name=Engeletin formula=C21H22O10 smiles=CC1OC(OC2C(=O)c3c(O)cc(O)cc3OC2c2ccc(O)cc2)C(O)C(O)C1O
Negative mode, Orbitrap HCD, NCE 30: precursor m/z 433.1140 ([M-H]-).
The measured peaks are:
151.0036 : 31; 178.9983 : 93; 180.0061 : 69; 259.0602 : 38; 269.0445 : 100; 286.0473 : 19; 287.0549 : 37; 433.1117 : 20
